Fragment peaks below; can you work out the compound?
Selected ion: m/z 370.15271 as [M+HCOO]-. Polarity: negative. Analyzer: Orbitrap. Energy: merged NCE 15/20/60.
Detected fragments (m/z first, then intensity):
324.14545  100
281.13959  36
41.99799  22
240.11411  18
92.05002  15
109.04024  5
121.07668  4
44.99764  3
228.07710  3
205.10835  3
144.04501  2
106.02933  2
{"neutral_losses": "CH2O2 (formic acid from the adduct) to 324.14545", "formula": "C17H19N5O2", "groups": "amide; urea; benzene ring; pyrazole", "smiles": "c1cccc(NC(=O)C2=C(C)NC(=O)NC2c2cn(C)nc2C)c1"}
